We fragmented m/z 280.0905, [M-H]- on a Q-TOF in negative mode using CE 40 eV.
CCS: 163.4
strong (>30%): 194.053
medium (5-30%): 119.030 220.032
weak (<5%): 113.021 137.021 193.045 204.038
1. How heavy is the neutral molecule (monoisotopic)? 281.0976
2. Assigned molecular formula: C13H13F2N3O2
3. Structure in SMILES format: CCOCC(=O)Nc1cc(-c2cccc(F)c2F)n[nH]1
